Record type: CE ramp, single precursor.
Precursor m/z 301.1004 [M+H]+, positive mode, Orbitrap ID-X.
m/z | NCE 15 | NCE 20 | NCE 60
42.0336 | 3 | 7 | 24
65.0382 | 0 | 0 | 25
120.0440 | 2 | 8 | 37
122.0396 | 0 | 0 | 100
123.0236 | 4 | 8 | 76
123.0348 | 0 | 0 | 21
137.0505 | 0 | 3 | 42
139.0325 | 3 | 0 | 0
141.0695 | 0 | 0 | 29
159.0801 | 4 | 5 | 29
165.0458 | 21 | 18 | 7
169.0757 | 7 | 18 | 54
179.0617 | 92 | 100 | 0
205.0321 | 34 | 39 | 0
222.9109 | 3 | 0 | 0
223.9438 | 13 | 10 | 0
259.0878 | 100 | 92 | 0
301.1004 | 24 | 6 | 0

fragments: 205.0321 C11H9O2S+
formula: C16H16N2O2S
smiles: Cc1ccc2cc(S(=O)(=O)n3nc(C)cc3C)ccc2c1
